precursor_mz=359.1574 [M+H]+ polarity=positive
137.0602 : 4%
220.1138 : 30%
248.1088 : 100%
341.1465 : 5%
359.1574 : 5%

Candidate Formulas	C18H25F2O3P (-2.3 ppm), C20H20F2N2O2 (+2.3 ppm), C19H25ClF2O2 (-2.8 ppm), C13H23N6O4P (-4.8 ppm), C19H28ClFOS (-9.0 ppm); 74 CHNOPSFCl formulas within 10 ppm
Formula	C20H20F2N2O2
Smiles	c1cc(F)ccc1NC(=O)C1CCC(C(=O)Nc2ccc(F)cc2)CC1
Instrument	Bruker timsTOF Pro 2
Collision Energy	20 eV
Ccs	190.1
